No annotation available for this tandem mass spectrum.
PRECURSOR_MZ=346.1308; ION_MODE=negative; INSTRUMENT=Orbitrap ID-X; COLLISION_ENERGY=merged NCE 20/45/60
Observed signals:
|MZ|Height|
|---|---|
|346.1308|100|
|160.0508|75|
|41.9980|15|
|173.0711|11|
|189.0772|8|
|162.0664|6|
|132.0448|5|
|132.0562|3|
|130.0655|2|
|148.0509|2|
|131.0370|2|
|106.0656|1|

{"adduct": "[M-H]-", "formula": "C19H17N5O2", "smiles": "O=C(Cc1c[nH]c2ccccc12)N1CCc2nc3cc[nH]n3c(=O)c2C1"}
